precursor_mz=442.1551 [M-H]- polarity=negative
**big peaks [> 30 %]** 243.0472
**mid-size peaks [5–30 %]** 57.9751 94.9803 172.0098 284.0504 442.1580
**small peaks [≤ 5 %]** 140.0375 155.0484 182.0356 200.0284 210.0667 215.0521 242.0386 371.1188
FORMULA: C21H25N5O4S
FRAGMENTS: 284.0504 C14H10N3O2S-, 215.0521 C11H9N3S-, 57.9751 CNS-
SMILES: CCOC(=O)N1CCN(C(=O)CSc2nc3c([nH]c4ccccc43)c(=O)n2CC)CC1
INSTRUMENT: Orbitrap ID-X
COLLISION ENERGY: NCE 20/30/60 merged
